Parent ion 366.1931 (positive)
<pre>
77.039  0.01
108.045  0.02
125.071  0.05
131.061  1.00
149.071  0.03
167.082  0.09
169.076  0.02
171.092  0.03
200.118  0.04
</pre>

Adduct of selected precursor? [M+H]+
Monoisotopic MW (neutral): 365.1852
Give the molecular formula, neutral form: C20H23N5O2
Label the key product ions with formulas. 200.118 C12H14N3+; 171.092 C11H11N2+; 167.082 C8H11N2O2+; 149.071 C8H9N2O+; 131.061 C8H7N2+; 125.071 C6H9N2O+
What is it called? N-{[4-({1-[(1H-indazol-7-yl)methyl]pyrrolidin-3-yl}oxy)pyridin-2-yl]methyl}acetamide
Enter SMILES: CC(=O)NCc1cc(OC2CCN(Cc3cccc4cn[nH]c34)C2)ccn1
Instrument: Bruker timsTOF Pro 2
Collision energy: 40 eV
Collision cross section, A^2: 182.8
